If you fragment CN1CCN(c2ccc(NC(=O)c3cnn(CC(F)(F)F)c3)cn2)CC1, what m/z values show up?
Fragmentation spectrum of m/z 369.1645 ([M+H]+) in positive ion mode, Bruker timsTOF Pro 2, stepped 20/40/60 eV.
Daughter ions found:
93.0446 2
108.0685 3
119.0243 2
135.0797 6
136.0875 23
137.0714 8
162.0668 21
177.0278 24
269.0644 3
312.1071 100
338.1221 7
369.1651 85
CCS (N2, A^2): 193.0
